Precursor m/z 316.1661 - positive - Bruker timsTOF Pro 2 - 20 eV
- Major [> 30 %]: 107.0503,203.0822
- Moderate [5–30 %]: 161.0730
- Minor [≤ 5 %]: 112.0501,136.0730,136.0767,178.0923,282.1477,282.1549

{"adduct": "[M+H]+", "candidate_formulas": "C17H21N3O3 (+1.7 ppm), C14H28ClF2NS (-3.4 ppm), C13H25F3NO2P (+4.2 ppm), C9H26ClN7OS (-6.3 ppm), C10H18FN9O2 (+6.6 ppm); 34 CHNOPSFCl formulas within 10 ppm", "formula": "C17H21N3O3", "fragments": "203.0822 C11H11N2O2+; 112.0501 C4H6N3O+; 107.0503 C7H7O+", "smiles": "COc1ccccc1C(NC(=O)C1CCCC1)c1noc(C)n1"}
